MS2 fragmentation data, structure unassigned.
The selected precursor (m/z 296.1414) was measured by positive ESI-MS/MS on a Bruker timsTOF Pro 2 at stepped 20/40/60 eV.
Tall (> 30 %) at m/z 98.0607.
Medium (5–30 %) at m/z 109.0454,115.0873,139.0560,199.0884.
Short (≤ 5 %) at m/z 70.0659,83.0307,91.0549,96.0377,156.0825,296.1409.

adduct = [M+H]+
formula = C14H18FN3O3
smiles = c1(CNC(=O)NC2CC(=O)N(C)C2)cc(F)cc(OC)c1
